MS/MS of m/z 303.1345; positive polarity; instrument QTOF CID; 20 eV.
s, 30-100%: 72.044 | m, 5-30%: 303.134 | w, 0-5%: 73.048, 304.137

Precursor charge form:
[M+H]+
Which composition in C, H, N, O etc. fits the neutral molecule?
C16H18N2O4
Give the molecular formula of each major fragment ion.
72.044 C3H6NO+
How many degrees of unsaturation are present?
9
Which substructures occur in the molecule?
carbamate, benzene ring
Give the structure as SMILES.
CN(C)C(=O)Oc1ccc2ccc(OC(=O)N(C)C)cc2c1
Common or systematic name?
7-[(dimethylcarbamoyl)oxy]naphthalen-2-yl N,N-dimethylcarbamate
